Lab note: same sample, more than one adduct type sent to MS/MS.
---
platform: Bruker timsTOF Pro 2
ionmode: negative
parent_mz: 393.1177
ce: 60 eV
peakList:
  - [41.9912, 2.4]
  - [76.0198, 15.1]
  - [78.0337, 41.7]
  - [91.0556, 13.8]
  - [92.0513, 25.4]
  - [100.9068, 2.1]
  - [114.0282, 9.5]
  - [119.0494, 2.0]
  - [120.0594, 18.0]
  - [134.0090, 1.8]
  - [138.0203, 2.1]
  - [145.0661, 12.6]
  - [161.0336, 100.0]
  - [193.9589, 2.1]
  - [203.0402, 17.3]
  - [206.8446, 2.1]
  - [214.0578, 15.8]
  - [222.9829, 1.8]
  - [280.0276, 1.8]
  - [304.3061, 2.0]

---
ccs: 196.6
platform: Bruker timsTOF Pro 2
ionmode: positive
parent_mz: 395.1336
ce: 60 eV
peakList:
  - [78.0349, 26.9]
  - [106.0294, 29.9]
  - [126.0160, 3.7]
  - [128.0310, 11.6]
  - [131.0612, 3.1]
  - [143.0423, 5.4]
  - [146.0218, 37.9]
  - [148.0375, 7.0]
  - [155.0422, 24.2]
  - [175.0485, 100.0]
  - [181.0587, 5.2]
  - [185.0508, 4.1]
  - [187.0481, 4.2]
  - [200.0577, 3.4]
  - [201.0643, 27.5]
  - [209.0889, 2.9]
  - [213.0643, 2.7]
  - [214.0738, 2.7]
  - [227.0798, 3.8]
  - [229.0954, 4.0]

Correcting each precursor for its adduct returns 394.1250 from 393.1177 as [M-H]-, 394.1263 from 395.1336 as [M+H]+.
Q: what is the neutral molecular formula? C18H17F3N4O3. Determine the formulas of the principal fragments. from the [M-H]- precursor, 214.0578 C9H7F3N3-; 161.0336 C6H4F3N2-; 78.0337 C5H4N-. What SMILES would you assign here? O=C(NC1CCN(c2ccc(C(F)(F)F)cn2)CC1)c1ccc(C(=O)O)nc1. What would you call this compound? 5-({1-[5-(trifluoromethyl)pyridin-2-yl]piperidin-4-yl}carbamoyl)pyridine-2-carboxylic acid.
